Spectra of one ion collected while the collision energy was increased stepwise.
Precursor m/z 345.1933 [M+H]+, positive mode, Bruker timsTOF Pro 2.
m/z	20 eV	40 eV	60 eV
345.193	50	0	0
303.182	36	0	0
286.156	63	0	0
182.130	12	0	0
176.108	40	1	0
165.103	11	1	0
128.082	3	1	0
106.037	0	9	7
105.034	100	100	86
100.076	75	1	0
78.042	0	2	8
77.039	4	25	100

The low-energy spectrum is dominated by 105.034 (C7H5O+), the high-energy spectrum by 77.039 (C6H5+).
formula: C18H24N4O3
smiles: CC(=O)NC(C)(C)c1noc(C(NC(=O)c2ccccc2)C(C)C)n1
